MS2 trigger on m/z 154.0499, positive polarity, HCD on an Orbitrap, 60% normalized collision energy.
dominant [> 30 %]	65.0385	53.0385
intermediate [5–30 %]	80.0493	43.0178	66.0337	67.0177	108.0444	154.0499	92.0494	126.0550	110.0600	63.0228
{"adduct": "[M+H]+", "neutral_losses": "CO (carbon monoxide) to 126.0550, CO2 (carbon dioxide) to 110.0600, CH2O2 (formic acid (or H2O + CO)) to 108.0444", "formula": "C7H7NO3", "smiles": "Cc1cc(=O)[nH]cc1C(=O)O"}
